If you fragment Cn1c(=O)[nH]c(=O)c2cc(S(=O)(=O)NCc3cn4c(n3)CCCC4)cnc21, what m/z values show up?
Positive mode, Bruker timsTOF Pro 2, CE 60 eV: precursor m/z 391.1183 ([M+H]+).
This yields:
Peak: 80.0492, Intensity: 2; Peak: 94.0530, Intensity: 6 <C5H6N2+>; Peak: 94.0656, Intensity: 2; Peak: 107.0606, Intensity: 8 <C6H7N2+>; Peak: 108.0809, Intensity: 4; Peak: 118.0655, Intensity: 4 <C8H8N+>; Peak: 120.0685, Intensity: 9 <C7H8N2+>; Peak: 135.0922, Intensity: 100 <C8H11N2+>
CCS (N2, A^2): 191.9
